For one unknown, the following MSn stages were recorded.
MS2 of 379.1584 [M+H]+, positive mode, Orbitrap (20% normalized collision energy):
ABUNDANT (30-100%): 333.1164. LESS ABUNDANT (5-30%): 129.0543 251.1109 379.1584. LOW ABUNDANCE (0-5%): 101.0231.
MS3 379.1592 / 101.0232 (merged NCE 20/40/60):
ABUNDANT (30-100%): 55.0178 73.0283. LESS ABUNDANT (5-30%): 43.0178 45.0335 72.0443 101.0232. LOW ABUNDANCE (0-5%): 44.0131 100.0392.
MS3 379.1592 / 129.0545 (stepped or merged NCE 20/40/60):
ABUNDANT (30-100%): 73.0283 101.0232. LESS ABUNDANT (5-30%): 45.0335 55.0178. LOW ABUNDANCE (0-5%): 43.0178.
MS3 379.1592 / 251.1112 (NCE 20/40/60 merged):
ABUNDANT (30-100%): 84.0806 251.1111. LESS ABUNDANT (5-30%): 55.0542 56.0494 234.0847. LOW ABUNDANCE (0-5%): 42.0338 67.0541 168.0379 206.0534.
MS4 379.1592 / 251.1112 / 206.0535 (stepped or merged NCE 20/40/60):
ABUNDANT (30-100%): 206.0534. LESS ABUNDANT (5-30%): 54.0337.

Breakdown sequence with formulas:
C15H22F3N4O4+, minus C11H17F3N4O gives C4H5O3+
C15H22F3N4O4+, minus C9H13F3N4O gives C6H9O3+
C15H22F3N4O4+, minus C6H8O3 gives C9H14F3N4O+, minus C2H7N gives C7H7F3N3O+
Top-ranked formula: C15H21F3N4O4. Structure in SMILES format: CCOC(=O)CCC(=O)N1CCC(n2nc(C(F)(F)F)n(C)c2=O)CC1.
